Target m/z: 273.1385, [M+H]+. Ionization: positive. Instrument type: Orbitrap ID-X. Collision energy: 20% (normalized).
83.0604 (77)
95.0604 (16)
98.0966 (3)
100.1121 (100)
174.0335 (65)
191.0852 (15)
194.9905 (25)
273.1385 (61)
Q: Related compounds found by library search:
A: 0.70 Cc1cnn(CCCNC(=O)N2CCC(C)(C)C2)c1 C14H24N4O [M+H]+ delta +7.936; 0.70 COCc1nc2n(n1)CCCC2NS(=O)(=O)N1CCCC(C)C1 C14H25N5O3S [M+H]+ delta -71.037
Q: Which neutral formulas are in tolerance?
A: C11H17F5N2 (+0.1 ppm), C11H20N4O2S (+1.9 ppm), C9H22FN2O4P (+4.0 ppm), C16H17FN2O (-4.7 ppm); 9 CHNOPSFCl formulas within 5 ppm
Q: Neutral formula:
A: C11H20N4O2S
Q: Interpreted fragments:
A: 191.0852 C7H15N2O2S+; 174.0335 C5H8N3O2S+; 100.1121 C6H14N+; 95.0604 C5H7N2+; 83.0604 C4H7N2+
Q: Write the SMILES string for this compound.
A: CC1CCCCN1S(=O)(=O)NCc1cn[nH]c1C
